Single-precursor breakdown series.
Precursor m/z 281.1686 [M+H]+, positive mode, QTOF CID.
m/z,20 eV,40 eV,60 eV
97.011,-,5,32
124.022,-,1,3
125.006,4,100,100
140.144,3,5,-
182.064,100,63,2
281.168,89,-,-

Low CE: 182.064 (C9H12NOS+) most intense. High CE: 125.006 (C6H5OS+) most intense.
Fragments: 182.064 C9H12NOS+, 125.006 C6H5OS+, 97.011 C5H5S+
Formula: C15H24N2OS
Smiles: C(C)(CN1CCC(C)CC1)NC(=O)c1csc(C)c1
Name: 5-methyl-N-[1-(4-methylpiperidin-1-yl)propan-2-yl]thiophene-3-carboxamide
